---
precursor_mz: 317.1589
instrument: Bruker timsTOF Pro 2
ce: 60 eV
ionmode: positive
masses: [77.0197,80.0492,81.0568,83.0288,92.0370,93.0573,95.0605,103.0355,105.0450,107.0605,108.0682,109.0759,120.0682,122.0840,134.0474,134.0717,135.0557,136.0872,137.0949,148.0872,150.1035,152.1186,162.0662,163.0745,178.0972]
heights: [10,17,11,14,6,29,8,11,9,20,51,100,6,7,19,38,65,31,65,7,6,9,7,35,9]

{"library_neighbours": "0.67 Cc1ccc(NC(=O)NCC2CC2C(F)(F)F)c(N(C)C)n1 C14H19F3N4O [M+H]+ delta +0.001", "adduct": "[M+H]+", "neutral_mass": "316.1511", "formula": "C14H19F3N4O", "fragments": "136.0872 C7H10N3+, 135.0557 C7H7N2O+, 134.0717 C7H8N3+, 134.0474 C7H6N2O+, 109.0759 C6H9N2+, 108.0682 C6H8N2+, 107.0605 C6H7N2+, 80.0492 C5H6N+", "groups": "urea; pyridine; trifluoromethyl", "name": "1-[2-(dimethylamino)-6-methylpyridin-3-yl]-3-[1-(trifluoromethyl)cyclobutyl]urea", "smiles": "Cc1ccc(NC(=O)NC2(C(F)(F)F)CCC2)c(N(C)C)n1"}
